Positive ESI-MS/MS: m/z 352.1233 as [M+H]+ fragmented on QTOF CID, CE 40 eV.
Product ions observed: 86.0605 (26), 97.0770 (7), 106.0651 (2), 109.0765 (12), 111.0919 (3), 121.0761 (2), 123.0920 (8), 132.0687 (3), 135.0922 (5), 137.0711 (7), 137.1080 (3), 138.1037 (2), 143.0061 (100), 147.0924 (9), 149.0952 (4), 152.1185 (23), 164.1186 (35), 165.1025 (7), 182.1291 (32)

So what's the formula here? C17H19ClFN3O2. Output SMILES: Cc1nn(C)cc1C1OCCC1NC(=O)Cc1ccc(F)cc1Cl.
